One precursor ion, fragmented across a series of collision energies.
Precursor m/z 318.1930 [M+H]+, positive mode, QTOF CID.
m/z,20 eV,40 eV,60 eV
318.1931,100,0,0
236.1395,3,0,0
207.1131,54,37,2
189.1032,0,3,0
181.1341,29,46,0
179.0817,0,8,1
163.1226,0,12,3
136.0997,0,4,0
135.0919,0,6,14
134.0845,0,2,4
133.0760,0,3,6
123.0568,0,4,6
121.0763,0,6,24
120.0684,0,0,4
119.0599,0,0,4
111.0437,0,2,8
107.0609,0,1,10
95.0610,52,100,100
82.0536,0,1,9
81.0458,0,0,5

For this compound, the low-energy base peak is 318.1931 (C16H24N5O2+) and the high-energy base peak is 95.0610 (C5H7N2+).
1. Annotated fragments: 207.1131 C11H15N2O2+, 181.1341 C10H17N2O+, 163.1226 C10H15N2+, 135.0919 C8H11N2+, 121.0763 C7H9N2+, 107.0609 C6H7N2+, 95.0610 C5H7N2+
2. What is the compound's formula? C16H23N5O2
3. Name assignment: (2R,3R)-2-(1-ethyl-1H-imidazol-2-yl)-N-[(1-methyl-1H-imidazol-5-yl)methyl]oxane-3-carboxamide
4. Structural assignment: CCn1ccnc1C1OCCCC1C(=O)NCc1cncn1C
